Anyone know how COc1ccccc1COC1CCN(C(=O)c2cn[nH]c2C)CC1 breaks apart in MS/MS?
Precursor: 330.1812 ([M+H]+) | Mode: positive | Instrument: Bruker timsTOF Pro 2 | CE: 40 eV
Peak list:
over 30%:
185.1079
5 to 30%:
173.1069	144.0810	127.0386	121.0650 [C8H9O+]	91.0530
up to 5%:
228.1137	186.1157	186.1015	170.0839	169.0792	168.0798	143.0752 [C10H9N+]	130.0656	128.0495	112.0389	93.0708 [C7H9+]
